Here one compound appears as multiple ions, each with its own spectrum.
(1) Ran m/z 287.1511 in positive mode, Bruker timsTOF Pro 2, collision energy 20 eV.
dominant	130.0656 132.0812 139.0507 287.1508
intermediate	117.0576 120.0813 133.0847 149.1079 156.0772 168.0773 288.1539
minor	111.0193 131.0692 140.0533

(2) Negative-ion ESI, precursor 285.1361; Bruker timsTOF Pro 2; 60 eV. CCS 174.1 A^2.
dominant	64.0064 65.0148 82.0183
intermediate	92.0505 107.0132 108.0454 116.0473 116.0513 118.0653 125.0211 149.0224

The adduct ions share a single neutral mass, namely 286.1438 from 287.1511 as [M+H]+, 286.1434 from 285.1361 as [M-H]-.
Q: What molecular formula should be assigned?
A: C15H18N4O2
Q: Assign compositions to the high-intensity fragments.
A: from the [M-H]- precursor, 118.0653 C8H8N-, 116.0513 C8H6N-, 82.0183 C3H2N2O-, 65.0148 C3HN2-, 64.0064 C3N2-
Q: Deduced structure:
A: CCOc1cc(C(=O)NCC2CC2c2cccnc2)n[nH]1
